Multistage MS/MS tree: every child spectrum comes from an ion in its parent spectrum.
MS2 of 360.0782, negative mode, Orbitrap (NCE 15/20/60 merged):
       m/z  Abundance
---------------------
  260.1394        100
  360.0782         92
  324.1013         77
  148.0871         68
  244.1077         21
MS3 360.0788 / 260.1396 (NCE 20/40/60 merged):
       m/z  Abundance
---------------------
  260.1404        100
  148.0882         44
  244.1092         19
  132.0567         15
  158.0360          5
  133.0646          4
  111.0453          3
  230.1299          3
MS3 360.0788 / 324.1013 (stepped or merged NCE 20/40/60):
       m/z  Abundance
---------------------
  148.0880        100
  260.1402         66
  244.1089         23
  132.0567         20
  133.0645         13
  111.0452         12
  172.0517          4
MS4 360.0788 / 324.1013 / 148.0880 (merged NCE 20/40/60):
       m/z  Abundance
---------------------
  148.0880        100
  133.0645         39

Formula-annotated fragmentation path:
C14H19ClN3O4S-, minus ClHO2S gives C14H18N3O2-
C14H19ClN3O4S-, minus ClH gives C14H18N3O4S-, minus C6H8O4S gives C8H10N3-
Adduct	[M+Cl]-
Formula	C14H19N3O4S
Smiles	CN1c2ccc(NC(=O)C3CCOCC3)cc2N(C)S1(=O)=O
